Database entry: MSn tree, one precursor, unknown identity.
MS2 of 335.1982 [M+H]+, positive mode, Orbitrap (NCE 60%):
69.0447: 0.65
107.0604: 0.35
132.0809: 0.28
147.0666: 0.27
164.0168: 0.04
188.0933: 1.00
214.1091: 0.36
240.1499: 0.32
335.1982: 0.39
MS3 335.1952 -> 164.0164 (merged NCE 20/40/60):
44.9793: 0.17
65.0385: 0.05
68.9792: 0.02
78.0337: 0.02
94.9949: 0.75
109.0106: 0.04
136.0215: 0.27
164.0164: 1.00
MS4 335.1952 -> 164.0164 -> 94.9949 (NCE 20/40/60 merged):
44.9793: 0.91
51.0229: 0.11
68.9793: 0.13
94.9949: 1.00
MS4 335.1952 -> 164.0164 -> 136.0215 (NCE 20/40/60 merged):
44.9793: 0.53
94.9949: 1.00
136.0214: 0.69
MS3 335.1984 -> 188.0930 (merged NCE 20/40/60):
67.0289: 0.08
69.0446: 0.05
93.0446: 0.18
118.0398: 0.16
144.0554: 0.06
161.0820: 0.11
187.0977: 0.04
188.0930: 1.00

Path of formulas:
C19H23N6+ -(C10H13N)-> C9H10N5+
formula	C19H22N6
smiles	c1cn(-c2cc(N3CCN(c4cc(C)ccc4C)CC3)ncn2)cn1
